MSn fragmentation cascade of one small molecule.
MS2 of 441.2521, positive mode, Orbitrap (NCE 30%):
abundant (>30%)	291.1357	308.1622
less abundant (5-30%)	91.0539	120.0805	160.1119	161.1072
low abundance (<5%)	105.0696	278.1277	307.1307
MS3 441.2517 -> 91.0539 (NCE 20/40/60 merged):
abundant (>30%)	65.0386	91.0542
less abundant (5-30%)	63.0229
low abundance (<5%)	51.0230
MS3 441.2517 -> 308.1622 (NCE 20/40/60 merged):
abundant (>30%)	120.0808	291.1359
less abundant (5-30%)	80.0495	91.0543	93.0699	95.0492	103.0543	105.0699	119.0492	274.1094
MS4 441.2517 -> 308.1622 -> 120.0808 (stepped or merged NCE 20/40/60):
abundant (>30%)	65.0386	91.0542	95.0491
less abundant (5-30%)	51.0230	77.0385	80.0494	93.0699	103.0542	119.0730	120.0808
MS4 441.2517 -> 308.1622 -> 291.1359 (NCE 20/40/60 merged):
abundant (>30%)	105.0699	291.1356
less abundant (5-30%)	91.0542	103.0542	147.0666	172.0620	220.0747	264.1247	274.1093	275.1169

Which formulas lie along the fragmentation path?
C25H29N8+ -(C18H22N8)-> C7H7+
C25H29N8+ -(C9H11N)-> C16H18N7+ -(C8H8N6)-> C8H10N+
C25H29N8+ -(C9H11N)-> C16H18N7+ -(H3N)-> C16H15N6+
{"adduct": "[M+H]+", "formula": "C25H28N8", "smiles": "NCc1cccc(CNc2ncnc3c(N4CCN(Cc5ccccc5)CC4)ncnc23)c1"}
